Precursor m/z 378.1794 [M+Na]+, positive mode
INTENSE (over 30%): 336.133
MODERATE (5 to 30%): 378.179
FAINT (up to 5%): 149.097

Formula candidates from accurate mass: C13H31ClN5O2P (-0.6 ppm), C20H25N3O3 (+1.7 ppm), C8H22F5N9O (+9.7 ppm); 45 CHNOPSFCl formulas within 10 ppm
So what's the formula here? C20H25N3O3
Index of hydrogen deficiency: 10
SMILES: CCN(Cc1cccc(NC(=O)c2ccc(OC(C)C)nc2)c1)C(C)=O
Instrument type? Bruker timsTOF Pro 2
Energy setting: 40 eV
Collision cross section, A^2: 201.1
